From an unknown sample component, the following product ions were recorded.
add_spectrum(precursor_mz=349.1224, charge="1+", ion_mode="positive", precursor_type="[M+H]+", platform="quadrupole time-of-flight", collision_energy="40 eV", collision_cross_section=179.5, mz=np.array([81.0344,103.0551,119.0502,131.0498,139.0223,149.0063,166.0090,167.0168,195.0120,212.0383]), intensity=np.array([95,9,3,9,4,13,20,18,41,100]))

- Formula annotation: C17H20N2O4S
- Report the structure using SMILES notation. Cc1cc(C)c(S(N)(=O)=O)cc1C(=O)N(Cc1ccco1)C1CC1
